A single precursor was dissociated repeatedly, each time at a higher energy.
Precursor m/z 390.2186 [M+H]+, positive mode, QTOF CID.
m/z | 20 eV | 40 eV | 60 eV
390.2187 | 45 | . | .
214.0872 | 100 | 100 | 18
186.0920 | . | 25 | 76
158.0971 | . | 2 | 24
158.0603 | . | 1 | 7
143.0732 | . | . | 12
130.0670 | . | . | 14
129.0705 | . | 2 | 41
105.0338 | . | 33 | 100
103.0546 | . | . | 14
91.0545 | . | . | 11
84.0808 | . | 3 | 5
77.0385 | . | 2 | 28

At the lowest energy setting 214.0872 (C13H12NO2+) is the base peak; at the highest, 105.0338 (C7H5O+) is.
Fragment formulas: 214.0872 C13H12NO2+; 186.0920 C12H12NO+; 158.0971 C11H12N+; 143.0732 C10H9N+; 130.0670 C9H8N+; 129.0705 C10H9+; 105.0338 C7H5O+; 103.0546 C8H7+
Top-ranked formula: C24H27N3O2
Canonical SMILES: O=C(CCCc1ncc(-c2ccccc2)o1)N1CCC(Nc2ccccc2)CC1
